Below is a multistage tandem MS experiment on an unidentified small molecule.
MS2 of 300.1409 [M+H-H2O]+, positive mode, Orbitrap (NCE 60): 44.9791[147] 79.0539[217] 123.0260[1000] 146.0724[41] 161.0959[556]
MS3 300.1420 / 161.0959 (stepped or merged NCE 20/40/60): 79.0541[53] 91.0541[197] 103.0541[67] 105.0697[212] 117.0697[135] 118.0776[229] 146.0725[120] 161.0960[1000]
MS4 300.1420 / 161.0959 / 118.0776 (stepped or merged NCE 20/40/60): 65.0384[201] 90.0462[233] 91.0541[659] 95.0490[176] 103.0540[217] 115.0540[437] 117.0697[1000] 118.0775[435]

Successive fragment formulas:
C18H22NOS+, minus C7H9NS gives C11H13O+, minus C2H3O gives C9H10+
Question: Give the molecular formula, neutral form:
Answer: C18H23NO2S
Question: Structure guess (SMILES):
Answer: CC(C)(C)c1ccc(C(=O)NCCC(O)c2cccs2)cc1
